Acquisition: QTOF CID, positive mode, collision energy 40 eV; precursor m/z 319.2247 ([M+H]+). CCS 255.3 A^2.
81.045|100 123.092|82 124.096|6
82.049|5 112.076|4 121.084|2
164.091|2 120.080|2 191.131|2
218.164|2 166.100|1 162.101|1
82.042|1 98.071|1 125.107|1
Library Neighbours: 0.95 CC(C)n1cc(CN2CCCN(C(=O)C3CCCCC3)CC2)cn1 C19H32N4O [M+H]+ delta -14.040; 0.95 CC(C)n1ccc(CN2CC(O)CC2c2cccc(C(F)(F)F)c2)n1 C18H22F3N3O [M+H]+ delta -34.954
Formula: C16H26N6O
Fragments: 123.092 C7H11N2+, 112.076 C6H10NO+, 81.045 C4H5N2+
Smiles: n1cn(C)c(CC2(O)CCCN(Cc3cncn3C(C)C)C2)n1
